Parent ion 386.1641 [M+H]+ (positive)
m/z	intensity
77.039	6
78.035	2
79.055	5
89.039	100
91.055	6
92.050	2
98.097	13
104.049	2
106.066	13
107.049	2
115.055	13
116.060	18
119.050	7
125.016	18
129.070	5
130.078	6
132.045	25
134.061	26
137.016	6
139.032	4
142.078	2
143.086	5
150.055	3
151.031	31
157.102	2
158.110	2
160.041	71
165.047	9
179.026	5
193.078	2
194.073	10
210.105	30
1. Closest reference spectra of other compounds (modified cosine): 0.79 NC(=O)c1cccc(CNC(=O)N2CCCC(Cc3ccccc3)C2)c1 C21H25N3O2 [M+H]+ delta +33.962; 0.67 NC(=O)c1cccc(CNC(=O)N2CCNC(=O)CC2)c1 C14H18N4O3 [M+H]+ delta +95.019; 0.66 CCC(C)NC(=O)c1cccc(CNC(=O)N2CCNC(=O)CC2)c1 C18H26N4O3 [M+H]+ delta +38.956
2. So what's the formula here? C21H24ClN3O2
3. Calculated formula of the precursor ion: C21H25ClN3O2+
4. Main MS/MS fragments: 210.105 C12H17ClN+, 160.041 C9H6NO2+, 151.031 C9H8Cl+, 134.061 C8H8NO+, 89.039 C7H5+
5. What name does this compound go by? N-[(3-carbamoylphenyl)methyl]-4-(4-chlorophenyl)-4-methylpiperidine-1-carboxamide
6. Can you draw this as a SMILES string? CC1(c2ccc(Cl)cc2)CCN(C(=O)NCc2cccc(C(N)=O)c2)CC1
7. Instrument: Bruker timsTOF Pro 2
8. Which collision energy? 60 eV
9. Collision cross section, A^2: 195.8
